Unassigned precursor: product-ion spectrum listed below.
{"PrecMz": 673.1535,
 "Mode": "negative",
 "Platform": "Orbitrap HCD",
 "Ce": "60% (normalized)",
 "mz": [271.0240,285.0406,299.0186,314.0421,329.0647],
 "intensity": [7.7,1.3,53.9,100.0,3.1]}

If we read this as [M+Cl]-, the neutral should be 673.1535 - 34.9694 = 638.1841 Da.
5 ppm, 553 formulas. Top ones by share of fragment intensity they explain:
C34H27F5N2O5 +0.1 ppm, 100%
C38H22F4N6 -0.2 ppm, 100%
C29H34O16 -0.9 ppm, 100%
Tied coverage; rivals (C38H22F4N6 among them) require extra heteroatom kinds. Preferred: C29H34O16, -0.9 ppm, RDBE 13.
Consistent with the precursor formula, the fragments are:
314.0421 C16H10O7-, loss of C13H24ClO9
299.0186 C15H7O7-, loss of C14H27ClO9
271.0240 C14H7O6-, loss of C15H27ClO10
The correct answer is Ombuoside, C29H34O16, SMILES COc1cc(O)c2c(=O)c(OC3OC(COC4OC(C)C(O)C(O)C4O)C(O)C(O)C3O)c(-c3ccc(OC)c(O)c3)oc2c1.
Identify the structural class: Phenylpropanoids and polyketides / Flavonoids
Producing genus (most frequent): Gynostemma
